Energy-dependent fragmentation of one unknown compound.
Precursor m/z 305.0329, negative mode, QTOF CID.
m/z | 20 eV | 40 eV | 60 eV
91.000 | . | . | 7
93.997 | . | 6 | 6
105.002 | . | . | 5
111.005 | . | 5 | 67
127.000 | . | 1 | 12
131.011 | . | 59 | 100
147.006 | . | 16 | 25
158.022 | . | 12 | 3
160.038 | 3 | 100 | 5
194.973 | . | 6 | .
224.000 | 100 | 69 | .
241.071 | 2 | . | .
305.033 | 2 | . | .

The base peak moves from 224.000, C7H5F3NO2S-, at the lowest energy to 131.011, C6H2F3-, at the highest.
ADDUCT: [M-H]-
FRAGMENTS: 224.000 C7H5F3NO2S-; 131.011 C6H2F3-; 111.005 C6HF2-
FORMULA: C10H9F3N4O2S
SMILES: n1nc[nH]c1CN(C)S(=O)(=O)c1cc(F)c(F)c(F)c1
